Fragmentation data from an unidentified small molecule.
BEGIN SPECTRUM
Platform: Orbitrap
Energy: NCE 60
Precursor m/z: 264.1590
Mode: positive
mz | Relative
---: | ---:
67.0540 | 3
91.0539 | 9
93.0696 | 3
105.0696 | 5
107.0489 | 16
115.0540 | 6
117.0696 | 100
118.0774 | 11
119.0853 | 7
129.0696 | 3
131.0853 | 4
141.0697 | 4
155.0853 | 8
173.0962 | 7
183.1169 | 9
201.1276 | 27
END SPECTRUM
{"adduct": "[M+NH4]+", "formula": "C15H18O3", "smiles": "CC(C(=O)O)c1ccc(CC2CCCC2=O)cc1", "name": "Loxoprofen"}
